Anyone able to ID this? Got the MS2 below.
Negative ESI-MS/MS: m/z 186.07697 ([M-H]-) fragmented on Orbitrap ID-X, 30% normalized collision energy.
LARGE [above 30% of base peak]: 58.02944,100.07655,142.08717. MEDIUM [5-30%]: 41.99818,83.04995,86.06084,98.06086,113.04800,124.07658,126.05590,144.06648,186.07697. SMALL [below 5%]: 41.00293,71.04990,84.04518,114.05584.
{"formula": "C8H13NO4", "groups": "carboxylic acid, amide, ketone", "smiles": "CC(=O)NC(C)C(=O)CCC(=O)O", "name": "Alaremycin 2"}
